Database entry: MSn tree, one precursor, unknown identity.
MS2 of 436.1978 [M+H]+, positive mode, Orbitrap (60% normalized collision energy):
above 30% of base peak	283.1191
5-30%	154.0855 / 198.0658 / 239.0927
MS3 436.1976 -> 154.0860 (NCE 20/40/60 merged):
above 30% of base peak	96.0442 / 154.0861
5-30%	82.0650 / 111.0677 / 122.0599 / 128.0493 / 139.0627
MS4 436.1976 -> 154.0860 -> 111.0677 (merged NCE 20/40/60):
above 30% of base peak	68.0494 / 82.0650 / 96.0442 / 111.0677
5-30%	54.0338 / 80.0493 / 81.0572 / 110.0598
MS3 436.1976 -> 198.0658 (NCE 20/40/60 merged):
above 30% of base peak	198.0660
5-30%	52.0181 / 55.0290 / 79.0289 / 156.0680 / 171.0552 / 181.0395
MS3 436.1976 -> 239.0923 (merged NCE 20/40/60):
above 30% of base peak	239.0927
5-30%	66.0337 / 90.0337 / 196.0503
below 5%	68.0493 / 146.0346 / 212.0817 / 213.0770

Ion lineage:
C23H26N5O4+ -(C15H14N4O2)-> C8H12NO2+ -(C2H3O)-> C6H9NO+
C23H26N5O4+ -(C12H18N2O3)-> C11H8N3O+
C23H26N5O4+ -(C10H15NO3)-> C13H11N4O+
Q: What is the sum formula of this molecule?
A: C23H25N5O4
Q: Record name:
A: 3-(3,5-DIMETHOXYPHENYL)-1-{3-[6-(MORPHOLIN-4-YL)PYRIDAZIN-3-YL]PHENYL}UREA
Q: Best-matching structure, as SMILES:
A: COc1cc(NC(=O)Nc2cccc(-c3ccc(N4CCOCC4)nn3)c2)cc(OC)c1
